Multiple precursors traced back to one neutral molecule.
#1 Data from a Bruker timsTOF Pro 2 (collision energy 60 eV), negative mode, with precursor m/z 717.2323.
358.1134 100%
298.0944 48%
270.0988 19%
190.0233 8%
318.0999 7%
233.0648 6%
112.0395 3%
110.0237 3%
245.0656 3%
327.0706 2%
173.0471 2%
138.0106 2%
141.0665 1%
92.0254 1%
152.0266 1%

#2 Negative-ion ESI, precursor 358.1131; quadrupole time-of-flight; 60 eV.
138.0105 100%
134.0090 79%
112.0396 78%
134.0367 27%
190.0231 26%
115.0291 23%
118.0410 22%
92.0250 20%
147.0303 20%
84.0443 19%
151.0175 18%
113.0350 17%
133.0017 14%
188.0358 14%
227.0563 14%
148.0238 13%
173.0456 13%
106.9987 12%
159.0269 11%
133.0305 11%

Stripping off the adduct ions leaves 359.1198 from 717.2323 as [2M-H]-, 359.1204 from 358.1131 as [M-H]-.
Empirical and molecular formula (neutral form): C14H16F3N5O3
Product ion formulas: from the [M-H]- precursor, 190.0231 C6H3F3N3O-, 138.0105 C5HFN3O-, 118.0410 C6H4N3-, 112.0396 C5H6NO2-, 92.0250 C4H2N3-
Predicted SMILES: CNC(=O)C1CC(=O)N(C2CN(C(=O)c3nc[nH]c3C(F)(F)F)C2)C1
